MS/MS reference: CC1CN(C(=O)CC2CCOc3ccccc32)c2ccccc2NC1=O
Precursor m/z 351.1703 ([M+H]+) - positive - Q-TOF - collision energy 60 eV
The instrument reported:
{"ms2": {"77.0386": 17, "79.0544": 14, "91.0548": 3, "92.0496": 3, "94.0655": 17, "103.0545": 13, "105.0702": 100, "115.0538": 3, "119.0607": 4, "121.0765": 29, "131.0496": 9, "133.0653": 47, "159.0927": 9}}
CCS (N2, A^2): 179.7
